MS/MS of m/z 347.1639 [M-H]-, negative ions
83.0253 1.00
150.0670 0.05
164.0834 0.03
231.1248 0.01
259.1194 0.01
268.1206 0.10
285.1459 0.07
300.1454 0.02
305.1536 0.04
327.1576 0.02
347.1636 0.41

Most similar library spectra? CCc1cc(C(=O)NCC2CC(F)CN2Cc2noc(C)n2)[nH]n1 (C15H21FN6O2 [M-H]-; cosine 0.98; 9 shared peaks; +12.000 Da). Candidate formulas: C16H21FN6O2 (+0.5 ppm), C12H26F2N2O7 (+1.1 ppm), C12H27ClF2N4O3 (-8.0 ppm); 52 CHNOPSFCl formulas within 10 ppm. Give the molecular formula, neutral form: C16H21FN6O2. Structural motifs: amide; tertiary amine; pyrrolidine; pyrazole. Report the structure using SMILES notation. Cc1nc(CN2CC(F)CC2CNC(=O)c2n[nH]c3c2CCC3)no1. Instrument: Bruker timsTOF Pro 2. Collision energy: 20 eV. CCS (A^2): 194.0.
